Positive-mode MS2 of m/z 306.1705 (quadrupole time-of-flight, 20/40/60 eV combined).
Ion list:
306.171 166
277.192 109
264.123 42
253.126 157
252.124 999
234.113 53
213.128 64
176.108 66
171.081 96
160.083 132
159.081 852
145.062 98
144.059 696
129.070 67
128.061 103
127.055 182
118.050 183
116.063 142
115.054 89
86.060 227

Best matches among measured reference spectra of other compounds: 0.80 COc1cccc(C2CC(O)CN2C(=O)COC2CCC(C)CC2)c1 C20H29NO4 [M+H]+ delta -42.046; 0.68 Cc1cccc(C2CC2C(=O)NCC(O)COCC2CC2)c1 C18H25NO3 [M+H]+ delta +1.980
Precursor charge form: [M+H]+
Monoisotopic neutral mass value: 305.1627
Formulas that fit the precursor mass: C17H23NO4 (+1.7 ppm), C10H20FN7O3 (+6.7 ppm), C17H24ClN3 (-8.7 ppm), C15H22F3NO2 (+9.7 ppm); 18 CHNOPSFCl formulas within 10 ppm
Formula: C17H23NO4
Fragment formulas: 252.124 C13H18NO4+; 159.081 C11H11O+; 144.059 C10H8O+; 118.050 C4H8NO3+; 86.060 C4H8NO+
Compute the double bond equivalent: 7
Structure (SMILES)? COc1cccc(C2CC(O)CN2C(=O)COCC2CC2)c1
